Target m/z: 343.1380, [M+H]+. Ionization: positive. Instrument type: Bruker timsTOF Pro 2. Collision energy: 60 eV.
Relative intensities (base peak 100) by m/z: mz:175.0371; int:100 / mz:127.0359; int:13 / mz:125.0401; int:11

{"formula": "C15H17F3N4O2", "precursor_ion": "C15H18F3N4O2+", "fragments": "175.0371 C8H6F3O+, 127.0359 C7H5F2+", "rdbe": "8", "smiles": "CC(C)Oc1ccc(CNC(=O)Cn2cncn2)c(C(F)(F)F)c1"}
